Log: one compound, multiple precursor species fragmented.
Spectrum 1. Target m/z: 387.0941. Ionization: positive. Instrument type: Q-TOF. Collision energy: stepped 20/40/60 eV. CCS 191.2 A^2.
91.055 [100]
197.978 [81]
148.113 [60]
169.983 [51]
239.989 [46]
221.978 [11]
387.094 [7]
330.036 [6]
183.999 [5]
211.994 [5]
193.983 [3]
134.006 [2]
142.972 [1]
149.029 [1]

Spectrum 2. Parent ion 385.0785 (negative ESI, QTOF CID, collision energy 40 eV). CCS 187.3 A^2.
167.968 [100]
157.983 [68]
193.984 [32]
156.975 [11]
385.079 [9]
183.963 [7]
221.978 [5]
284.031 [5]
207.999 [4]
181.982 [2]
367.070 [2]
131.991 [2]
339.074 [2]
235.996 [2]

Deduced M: 386.0868 from 387.0941 as [M+H]+; 386.0858 from 385.0785 as [M-H]-.
1. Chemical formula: C20H19ClN2O2S
2. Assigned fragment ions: from the [M-H]- precursor, 193.984 C9H5ClNS-, 183.963 C7H3ClNOS-, 167.968 C7H3ClNS-, 157.983 C6H5ClNS-, 156.975 C9HOS-
3. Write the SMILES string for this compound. O=C1Nc2cc(Cl)ccc2SC1CC(=O)N(Cc1ccccc1)C1CC1
